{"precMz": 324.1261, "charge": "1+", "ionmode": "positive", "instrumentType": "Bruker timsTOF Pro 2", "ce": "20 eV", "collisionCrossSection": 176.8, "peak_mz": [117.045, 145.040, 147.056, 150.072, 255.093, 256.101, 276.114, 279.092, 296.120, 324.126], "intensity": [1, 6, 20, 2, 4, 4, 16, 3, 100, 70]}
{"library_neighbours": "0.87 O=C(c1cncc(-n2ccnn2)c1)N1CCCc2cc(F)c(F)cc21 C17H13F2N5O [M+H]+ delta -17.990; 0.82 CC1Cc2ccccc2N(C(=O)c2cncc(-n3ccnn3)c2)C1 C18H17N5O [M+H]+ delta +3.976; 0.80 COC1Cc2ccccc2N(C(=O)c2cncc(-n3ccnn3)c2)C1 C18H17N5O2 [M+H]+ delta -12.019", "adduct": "[M+H]+", "candidate_formulas": "C17H14FN5O (+1.8 ppm), C20H13N5 (+5.3 ppm), C18H23Cl2N (-6.0 ppm), C12H17N7O2S (+7.4 ppm), C11H19ClFN5O3 (+8.6 ppm); 45 CHNOPSFCl formulas within 10 ppm", "formula": "C17H14FN5O", "fragments": "256.101 C13H11FN5+; 255.093 C15H12FN2O+; 147.056 C8H7N2O+; 145.040 C8H5N2O+", "name": "7-fluoro-1-[5-(1H-1,2,3-triazol-1-yl)pyridine-3-carbonyl]-1,2,3,4-tetrahydroquinoline", "smiles": "O=C(c1cncc(-n2ccnn2)c1)N1CCCc2ccc(F)cc21"}
